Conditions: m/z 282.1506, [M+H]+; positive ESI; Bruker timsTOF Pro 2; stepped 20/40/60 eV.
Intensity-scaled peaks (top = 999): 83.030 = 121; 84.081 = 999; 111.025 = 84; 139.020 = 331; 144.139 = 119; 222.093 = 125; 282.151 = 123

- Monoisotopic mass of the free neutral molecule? 281.1427
- Determine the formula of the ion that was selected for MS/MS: C15H21FNO3+
- MS2 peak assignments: 222.093 C12H13FNO2+; 139.020 C7H4FO2+; 84.081 C5H10N+
- Formula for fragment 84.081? C5H10N+
- Assign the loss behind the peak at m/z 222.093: C3H8O
- Key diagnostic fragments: 84.081 = tetrahydropyridinium (piperidine type)
- Best-fit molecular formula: C15H20FNO3
- Sum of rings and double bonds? 6
- What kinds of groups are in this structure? amide, phenol, benzene ring, piperidine, aryl fluoride
- Assigned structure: CCCOC1CCCN(C(=O)c2cc(F)ccc2O)C1
